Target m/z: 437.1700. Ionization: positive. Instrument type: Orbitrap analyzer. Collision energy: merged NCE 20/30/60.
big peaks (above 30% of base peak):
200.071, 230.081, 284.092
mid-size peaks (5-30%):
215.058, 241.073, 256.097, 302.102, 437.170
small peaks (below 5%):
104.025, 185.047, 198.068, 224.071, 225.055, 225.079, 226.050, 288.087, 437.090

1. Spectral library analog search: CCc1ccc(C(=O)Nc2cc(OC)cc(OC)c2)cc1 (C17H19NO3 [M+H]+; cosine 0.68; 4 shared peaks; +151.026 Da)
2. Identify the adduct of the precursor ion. [M+H]+
3. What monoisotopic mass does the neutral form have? 436.1634
4. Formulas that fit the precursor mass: C25H22F6 (+0.4 ppm), C18H25N6O5P (+0.7 ppm), C24H24N2O6 (-1.6 ppm), C15H23F3N8O2S (+2.4 ppm), C19H27F3N2O4S (-3.8 ppm); 106 CHNOPSFCl formulas within 5 ppm
5. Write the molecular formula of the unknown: C24H24N2O6
6. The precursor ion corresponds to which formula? C24H25N2O6+
7. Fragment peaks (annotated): 284.092 C16H14NO4+; 256.097 C15H14NO3+; 241.073 C14H11NO3+; 104.025 C7H4O+
8. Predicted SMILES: COc1ccc(NC(=O)c2cccc(C(=O)Nc3ccc(OC)cc3OC)c2)c(OC)c1
9. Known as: N~1~,N~3~-bis(2,4-dimethoxyphenyl)isophthalamide
